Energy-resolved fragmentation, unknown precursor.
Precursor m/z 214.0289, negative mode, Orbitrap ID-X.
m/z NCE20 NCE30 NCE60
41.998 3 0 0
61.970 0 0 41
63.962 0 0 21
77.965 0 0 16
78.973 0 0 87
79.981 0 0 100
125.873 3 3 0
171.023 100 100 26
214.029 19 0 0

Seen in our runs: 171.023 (C6H7N2O2S-) tops the low-energy scan, 79.981 (H2NO2S-) tops the high-energy scan.
1. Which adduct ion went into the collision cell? [M-H]-
2. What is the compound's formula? C7H9N3O3S
3. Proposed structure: NC(=O)NS(=O)(=O)c1ccc(N)cc1
4. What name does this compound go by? Sulfacarbamide
